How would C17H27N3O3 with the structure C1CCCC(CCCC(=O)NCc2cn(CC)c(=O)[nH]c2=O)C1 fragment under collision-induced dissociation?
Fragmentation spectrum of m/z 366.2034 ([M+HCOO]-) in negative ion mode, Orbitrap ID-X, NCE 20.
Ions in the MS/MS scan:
m/z 320.1974 <100> C17H26N3O3-, 277.1916 <59>, 41.9981 <7> CNO-
